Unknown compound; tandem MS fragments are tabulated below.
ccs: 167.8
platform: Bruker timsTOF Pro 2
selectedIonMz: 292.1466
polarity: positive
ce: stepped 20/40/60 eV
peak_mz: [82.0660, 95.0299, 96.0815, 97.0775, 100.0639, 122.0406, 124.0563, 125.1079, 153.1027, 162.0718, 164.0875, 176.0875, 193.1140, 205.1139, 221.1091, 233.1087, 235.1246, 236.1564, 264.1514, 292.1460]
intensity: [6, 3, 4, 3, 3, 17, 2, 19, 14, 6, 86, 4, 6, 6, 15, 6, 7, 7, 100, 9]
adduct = [M+H]+
formula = C15H18FN3O2
smiles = O=C1CN(C2CCCN(c3ccccc3F)C2=O)CCN1
